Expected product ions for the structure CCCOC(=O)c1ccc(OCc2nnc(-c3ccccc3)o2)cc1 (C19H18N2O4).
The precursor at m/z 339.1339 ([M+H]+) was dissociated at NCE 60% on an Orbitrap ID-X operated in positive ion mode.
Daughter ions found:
>30% | 103.0539, 105.0331, 160.0630
5-30% | 95.0488
<5% | 77.0383, 104.0619, 117.0570, 118.0524
